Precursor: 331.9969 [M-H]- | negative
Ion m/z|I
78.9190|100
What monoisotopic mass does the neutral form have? 333.0034. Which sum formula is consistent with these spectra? C12H16BrNO3S. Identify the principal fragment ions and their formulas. 78.9190 Br-. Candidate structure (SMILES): C(=O)(NC(C(=O)O)C(C)CC)c1cc(C)sc1Br. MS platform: Bruker timsTOF Pro 2. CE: 40 eV. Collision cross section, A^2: 171.9.
